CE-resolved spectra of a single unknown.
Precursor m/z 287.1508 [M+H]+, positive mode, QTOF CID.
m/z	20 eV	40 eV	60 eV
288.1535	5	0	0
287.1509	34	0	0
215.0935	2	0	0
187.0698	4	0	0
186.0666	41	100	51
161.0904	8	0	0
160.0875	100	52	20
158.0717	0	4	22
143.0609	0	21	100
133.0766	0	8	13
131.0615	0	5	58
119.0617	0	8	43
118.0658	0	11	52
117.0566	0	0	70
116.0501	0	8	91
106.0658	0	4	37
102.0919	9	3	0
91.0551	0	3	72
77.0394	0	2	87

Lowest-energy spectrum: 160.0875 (C9H10N3+) on top. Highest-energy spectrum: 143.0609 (C9H7N2+) on top.
{"fragments": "186.0666 C10H8N3O+, 160.0875 C9H10N3+, 158.0717 C9H8N3+, 143.0609 C9H7N2+, 77.0394 C6H5+", "formula": "C15H18N4O2", "smiles": "O=C(NCC1CCOC1)Nc1ccn(-c2ccccc2)n1"}
